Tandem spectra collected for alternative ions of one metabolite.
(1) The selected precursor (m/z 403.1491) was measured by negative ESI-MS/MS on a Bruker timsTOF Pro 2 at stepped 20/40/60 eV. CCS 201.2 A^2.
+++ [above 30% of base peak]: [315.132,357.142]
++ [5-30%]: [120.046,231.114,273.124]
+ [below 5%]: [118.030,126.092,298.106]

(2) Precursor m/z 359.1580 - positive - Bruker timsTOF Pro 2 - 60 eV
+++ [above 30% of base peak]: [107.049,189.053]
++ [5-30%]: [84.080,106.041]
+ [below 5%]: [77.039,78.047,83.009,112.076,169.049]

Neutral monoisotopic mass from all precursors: 358.1509 from 403.1491 as [M+HCOO]-, 358.1507 from 359.1580 as [M+H]+.
- Write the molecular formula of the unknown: C17H21F3N2O3
- Assign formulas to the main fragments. from the [M+H]+ precursor, 189.053 C9H8F3O+; 107.049 C7H7O+; 106.041 C7H6O+; 84.080 C5H10N+; 78.047 C6H6+
- Which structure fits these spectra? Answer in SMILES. CC(=O)N1CCC(C(=O)NCc2ccc(OCC(F)(F)F)cc2)CC1
